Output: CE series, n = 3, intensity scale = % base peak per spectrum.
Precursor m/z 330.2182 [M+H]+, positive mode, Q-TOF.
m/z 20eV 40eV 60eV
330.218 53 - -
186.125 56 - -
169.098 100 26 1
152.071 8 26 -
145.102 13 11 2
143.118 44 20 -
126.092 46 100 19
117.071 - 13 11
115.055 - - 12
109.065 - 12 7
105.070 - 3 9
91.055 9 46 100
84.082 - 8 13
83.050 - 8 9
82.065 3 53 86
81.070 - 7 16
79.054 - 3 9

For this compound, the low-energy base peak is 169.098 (C8H13N2O2+) and the high-energy base peak is 91.055 (C7H7+).
Predicted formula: C19H27N3O2. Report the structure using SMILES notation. NC(=O)CC1CCN(C(=O)NC(Cc2ccccc2)C2CC2)CC1.
